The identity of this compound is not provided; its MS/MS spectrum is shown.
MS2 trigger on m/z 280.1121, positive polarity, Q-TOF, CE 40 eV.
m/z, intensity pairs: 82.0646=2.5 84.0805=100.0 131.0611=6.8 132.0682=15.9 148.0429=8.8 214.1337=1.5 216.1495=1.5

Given [M+H]+, one obtains M = 280.1121 - 1.0073 = 279.1048 Da.
24 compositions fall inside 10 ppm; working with C13H17N3O2S (+2.4 ppm; RDBE 7).
So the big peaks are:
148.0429 C5H10NO2S+, loss of C8H8N2
132.0682 C8H8N2+, loss of C5H10NO2S
131.0611 C8H7N2+, loss of C5H11NO2S
84.0805 C5H10N+, loss of C8H8N2O2S; tetrahydropyridinium (piperidine type)
Pieces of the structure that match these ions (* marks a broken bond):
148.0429 *S(=O)(=O)N1CCCCC1
132.0682 *n1c(C)nc2ccccc21
131.0611 *n1c(C)nc2ccccc21
84.0805 *N1CCCCC1
Record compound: 2-methyl-1-(piperidine-1-sulfonyl)-1H-1,3-benzodiazole [C13H17N3O2S] Cc1nc2ccccc2n1S(=O)(=O)N1CCCCC1
